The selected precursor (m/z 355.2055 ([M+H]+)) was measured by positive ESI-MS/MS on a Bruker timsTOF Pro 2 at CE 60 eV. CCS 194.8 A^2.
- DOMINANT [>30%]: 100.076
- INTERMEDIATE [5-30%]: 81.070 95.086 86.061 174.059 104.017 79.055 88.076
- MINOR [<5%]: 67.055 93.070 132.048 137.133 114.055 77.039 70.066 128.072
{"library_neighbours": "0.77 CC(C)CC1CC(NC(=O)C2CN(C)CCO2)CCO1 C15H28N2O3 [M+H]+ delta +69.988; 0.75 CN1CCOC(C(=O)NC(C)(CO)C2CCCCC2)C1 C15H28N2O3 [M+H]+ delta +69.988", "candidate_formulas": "C18H30N2O3S (+1.4 ppm), C20H28F2O3 (-6.9 ppm), C15H26N6O4 (-9.4 ppm); 42 CHNOPSFCl formulas within 10 ppm", "formula": "C18H30N2O3S", "fragments": "100.076 C5H10NO+; 95.086 C7H11+; 81.070 C6H9+", "diagnostic_ions": "100.076 = methylene-morpholinium", "smiles": "C12CCCCC1CC(NC(=O)CSCC(=O)N1CCOCC1)CC2"}
